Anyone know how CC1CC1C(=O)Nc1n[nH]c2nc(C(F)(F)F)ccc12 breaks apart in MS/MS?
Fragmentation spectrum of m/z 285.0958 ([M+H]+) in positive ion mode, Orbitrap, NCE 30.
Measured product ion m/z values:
55.018 : 3 [C3H3O+] | 55.054 : 17 [C4H7+] | 83.049 : 100 [C5H7O+]
203.054 : 77 [C7H6F3N4+]
